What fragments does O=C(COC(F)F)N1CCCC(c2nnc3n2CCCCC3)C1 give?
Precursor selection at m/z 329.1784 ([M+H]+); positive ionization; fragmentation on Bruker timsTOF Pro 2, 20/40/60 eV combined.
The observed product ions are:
HIGH, > 30 %: 261.172,329.179. MID, 5–30 %: 122.072,164.118,190.135,205.109,206.166,289.167.
Ion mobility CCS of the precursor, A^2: 171.2
